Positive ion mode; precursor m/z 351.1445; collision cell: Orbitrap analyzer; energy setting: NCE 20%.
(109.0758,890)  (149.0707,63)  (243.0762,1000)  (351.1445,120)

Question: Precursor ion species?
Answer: [M+H]+
Question: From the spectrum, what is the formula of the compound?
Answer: C19H18N4O3
Question: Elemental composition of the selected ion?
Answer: C19H19N4O3+
Question: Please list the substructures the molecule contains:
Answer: amide; methoxy; benzene ring; pyridine; pyrimidine
Question: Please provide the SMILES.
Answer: COc1ccc(-c2cc(=O)n(CC(=O)Nc3cccc(C)n3)cn2)cc1
